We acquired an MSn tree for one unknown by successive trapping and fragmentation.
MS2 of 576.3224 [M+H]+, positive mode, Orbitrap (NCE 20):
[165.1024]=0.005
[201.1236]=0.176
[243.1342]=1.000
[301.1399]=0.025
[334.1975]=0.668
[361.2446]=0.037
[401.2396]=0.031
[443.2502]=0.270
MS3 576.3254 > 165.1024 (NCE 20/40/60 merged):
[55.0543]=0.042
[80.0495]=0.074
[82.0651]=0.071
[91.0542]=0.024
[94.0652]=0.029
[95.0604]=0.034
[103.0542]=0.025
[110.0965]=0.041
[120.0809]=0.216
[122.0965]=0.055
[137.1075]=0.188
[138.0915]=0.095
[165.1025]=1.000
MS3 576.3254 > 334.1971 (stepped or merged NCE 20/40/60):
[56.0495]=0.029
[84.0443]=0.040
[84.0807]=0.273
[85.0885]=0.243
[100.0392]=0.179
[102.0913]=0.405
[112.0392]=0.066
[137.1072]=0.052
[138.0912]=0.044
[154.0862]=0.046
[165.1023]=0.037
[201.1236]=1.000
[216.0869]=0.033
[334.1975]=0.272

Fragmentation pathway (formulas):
C25H46N5O10+ -(C16H33N3O9)-> C9H13N2O+
C25H46N5O10+ -(C11H18N2O4)-> C14H28N3O6+
FORMULA: C25H45N5O10
SMILES: CC(=O)N(O)CCCCCNC(=O)CCC(=O)N(O)CCCCCNC(=O)CCC(=O)N(O)CCCCC(=O)O
NAME: MFO-1
